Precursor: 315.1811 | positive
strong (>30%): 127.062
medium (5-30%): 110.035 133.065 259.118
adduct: [M+H]+
neutral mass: 314.1743
candidate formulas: C17H22N4O2 (-1.4 ppm), C17H27FO2S (+7.1 ppm), C9H23FN6O5 (+7.7 ppm), C9H27ClN8S (-9.4 ppm); 28 CHNOPSFCl formulas within 10 ppm
formula: C17H22N4O2
neutral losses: C4H8 (butene) to 259.118
groups: alcohol, urea, benzene ring, pyrazole
smiles: CC(C)(C)n1nccc1NC(=O)NC1c2ccccc2CC1O
instrument: Bruker timsTOF Pro 2
collision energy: 20 eV
ccs: 171.1
